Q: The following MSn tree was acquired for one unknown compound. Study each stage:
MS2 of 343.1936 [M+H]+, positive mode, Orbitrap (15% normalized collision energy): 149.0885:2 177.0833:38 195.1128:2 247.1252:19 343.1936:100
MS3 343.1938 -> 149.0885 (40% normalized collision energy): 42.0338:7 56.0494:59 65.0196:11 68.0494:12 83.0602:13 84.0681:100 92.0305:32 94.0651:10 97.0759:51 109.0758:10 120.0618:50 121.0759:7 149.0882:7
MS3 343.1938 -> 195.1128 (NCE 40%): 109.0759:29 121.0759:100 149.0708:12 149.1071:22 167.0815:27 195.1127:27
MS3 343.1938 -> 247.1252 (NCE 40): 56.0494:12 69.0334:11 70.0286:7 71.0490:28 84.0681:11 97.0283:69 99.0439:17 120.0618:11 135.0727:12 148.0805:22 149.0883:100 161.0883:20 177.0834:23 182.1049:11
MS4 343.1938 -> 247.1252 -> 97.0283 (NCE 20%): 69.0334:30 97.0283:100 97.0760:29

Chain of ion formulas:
C16H25F2N4O2+ -(C10H14N2O2)-> C6H11F2N2+
C16H25F2N4O2+ -(C6H10F2N2)-> C10H15N2O2+
C16H25F2N4O2+ -(C5H8N2)-> C11H17F2N2O2+ -(C6H12F2N2)-> C5H5O2+
formula: C16H24F2N4O2
smiles: CCn1nccc1C1OCCC1C(=O)N1CCN(CC(F)F)CC1
